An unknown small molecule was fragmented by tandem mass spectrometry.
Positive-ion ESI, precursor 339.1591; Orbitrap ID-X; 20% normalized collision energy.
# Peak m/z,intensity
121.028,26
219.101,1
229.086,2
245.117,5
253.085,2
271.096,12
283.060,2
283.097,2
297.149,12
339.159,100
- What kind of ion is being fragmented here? [M+H]+
- Elemental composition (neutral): C21H22O4
- What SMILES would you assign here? C=CC(C)(C)c1cc(C=CC(=O)c2ccc(OC)cc2)c(O)cc1O
